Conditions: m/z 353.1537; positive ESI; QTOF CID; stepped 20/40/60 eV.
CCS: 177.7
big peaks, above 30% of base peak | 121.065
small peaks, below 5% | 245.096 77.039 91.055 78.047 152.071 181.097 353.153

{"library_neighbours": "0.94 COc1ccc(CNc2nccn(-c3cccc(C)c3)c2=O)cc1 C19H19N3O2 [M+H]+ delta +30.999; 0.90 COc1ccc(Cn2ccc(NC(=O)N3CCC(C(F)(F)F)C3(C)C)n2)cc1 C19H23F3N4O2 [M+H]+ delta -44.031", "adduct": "[M+H]+", "formula": "C17H24N2O4S", "fragments": "245.096 C10H17N2O3S+, 121.065 C8H9O+, 77.039 C6H5+", "groups": "amide; lactam; methoxy; benzene ring", "smiles": "COc1ccc(CN2CC(C(=O)NC(C)CS(C)=O)CC2=O)cc1"}
